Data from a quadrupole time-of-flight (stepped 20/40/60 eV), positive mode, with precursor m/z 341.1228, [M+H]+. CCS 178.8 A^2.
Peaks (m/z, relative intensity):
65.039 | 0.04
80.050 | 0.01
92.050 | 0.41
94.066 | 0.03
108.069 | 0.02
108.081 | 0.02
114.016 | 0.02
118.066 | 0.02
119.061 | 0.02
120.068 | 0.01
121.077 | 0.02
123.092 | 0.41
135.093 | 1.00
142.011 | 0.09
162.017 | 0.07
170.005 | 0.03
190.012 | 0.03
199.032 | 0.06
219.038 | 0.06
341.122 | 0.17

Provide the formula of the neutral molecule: C15H15F3N4O2
Structure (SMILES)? CN(C)c1ncccc1CNC(=O)c1ccc(C(F)(F)F)c(=O)[nH]1
